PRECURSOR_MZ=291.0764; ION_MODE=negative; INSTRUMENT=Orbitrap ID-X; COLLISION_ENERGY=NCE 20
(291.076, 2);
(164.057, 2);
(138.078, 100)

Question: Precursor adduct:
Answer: [M-H]-
Question: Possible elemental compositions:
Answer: C8H18ClFN2O6 (-0.2 ppm), C12H13ClN6O (-0.9 ppm), C10H9FN8O2 (+1.5 ppm), C9H13F5N2O3 (-3.3 ppm); 23 CHNOPSFCl formulas within 5 ppm
Question: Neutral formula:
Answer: C12H13ClN6O
Question: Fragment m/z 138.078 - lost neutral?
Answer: C7H4ClNO
Question: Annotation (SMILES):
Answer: O=C(Nc1cccc(Cl)c1)NC1(c2nn[nH]n2)CCC1
